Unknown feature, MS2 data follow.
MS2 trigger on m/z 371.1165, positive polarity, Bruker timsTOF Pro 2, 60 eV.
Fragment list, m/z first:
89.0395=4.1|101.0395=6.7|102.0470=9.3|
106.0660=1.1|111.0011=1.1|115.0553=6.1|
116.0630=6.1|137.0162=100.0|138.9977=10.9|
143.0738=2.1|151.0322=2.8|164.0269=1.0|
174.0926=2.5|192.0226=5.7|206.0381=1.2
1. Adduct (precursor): [M+H]+
2. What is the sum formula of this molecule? C20H19ClN2O3
3. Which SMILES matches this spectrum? COCc1ccc(NC(=O)CCc2ncc(-c3ccccc3Cl)o2)cc1
